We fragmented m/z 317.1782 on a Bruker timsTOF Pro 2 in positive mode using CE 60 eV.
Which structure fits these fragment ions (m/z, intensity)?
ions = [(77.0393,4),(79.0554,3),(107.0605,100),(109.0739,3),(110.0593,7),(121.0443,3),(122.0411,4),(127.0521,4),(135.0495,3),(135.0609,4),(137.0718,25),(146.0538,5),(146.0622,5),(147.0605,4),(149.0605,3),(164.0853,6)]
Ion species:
[M+H]+
Which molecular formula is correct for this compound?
C17H21FN4O
Please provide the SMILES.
NC1CN(Cc2n[nH]c3c2COCC3)CC1c1cccc(F)c1
